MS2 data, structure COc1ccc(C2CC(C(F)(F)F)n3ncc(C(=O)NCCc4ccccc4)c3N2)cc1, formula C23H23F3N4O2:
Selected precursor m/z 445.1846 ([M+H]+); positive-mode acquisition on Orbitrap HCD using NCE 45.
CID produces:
Mass | Relative | annotation
:-: | :-: | :-:
349.1655 | 8 | C20H21N4O2+
331.1550 | 2 | C20H19N4O+
324.0952 | 3 | C15H13F3N3O2+
246.0872 | 9 | 
228.0767 | 47 | C12H10N3O2+
215.0678 | 100 | C11H10F3O+
195.0615 | 7 | C11H9F2O+
180.0381 | 5 | 
105.0697 | 9 | C8H9+
